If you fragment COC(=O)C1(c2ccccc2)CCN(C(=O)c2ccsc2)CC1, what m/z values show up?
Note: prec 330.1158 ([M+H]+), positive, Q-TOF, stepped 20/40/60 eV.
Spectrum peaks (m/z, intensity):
# > 30 %
110.9903
# 5–30 %
330.1164, 270.0951, 82.9954
# ≤ 5 %
140.0168
CCS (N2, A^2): 178.0
